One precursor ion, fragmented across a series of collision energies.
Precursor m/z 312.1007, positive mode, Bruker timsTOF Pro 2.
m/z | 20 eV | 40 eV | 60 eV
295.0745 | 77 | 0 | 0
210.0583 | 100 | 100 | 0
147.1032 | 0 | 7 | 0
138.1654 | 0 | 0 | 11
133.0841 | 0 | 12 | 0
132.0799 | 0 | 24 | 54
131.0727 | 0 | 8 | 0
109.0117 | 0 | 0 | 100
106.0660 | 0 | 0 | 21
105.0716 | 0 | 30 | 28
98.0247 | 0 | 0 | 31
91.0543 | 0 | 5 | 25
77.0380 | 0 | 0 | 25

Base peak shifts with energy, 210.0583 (C10H12NO2S+) first, then 109.0117 (C6H5S+) at the top of the ramp.
So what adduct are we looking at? [M+H]+. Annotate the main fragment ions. 295.0745 C13H15N2O4S+; 210.0583 C10H12NO2S+; 132.0799 C9H10N+; 109.0117 C6H5S+; 106.0660 C7H8N+; 98.0247 C4H4NO2+; 91.0543 C7H7+; 77.0380 C6H5+. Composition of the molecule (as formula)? C13H17N3O4S. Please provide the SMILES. NC(=O)NC(=O)CCN1CCS(=O)(=O)c2ccccc2C1.
